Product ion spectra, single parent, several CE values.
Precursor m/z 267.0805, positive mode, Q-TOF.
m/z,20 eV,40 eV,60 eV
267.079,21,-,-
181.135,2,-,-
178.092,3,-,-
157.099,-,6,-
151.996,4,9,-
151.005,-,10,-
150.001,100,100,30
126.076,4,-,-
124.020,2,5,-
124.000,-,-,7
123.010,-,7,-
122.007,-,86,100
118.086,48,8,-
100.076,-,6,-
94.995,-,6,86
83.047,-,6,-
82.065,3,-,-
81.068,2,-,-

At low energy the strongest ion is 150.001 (C7H4NOS+), but at high energy 122.007 (C6H4NS+) outgrows it.
- Which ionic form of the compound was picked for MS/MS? [M+H]+
- For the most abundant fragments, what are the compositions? 150.001 C7H4NOS+, 122.007 C6H4NS+, 118.086 C5H12NO2+
- Chemical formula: C12H14N2O3S
- Predicted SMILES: O=C(NCC1COCC1O)c1cc2sccc2[nH]1
